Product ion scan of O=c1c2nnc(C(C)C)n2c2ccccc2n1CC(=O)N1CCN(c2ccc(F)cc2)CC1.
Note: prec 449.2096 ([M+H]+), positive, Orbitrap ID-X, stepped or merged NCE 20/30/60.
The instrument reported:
269.103   100
241.108   88
449.209   63
172.050   56
144.055   28
181.113   5
213.115   4
150.071   4
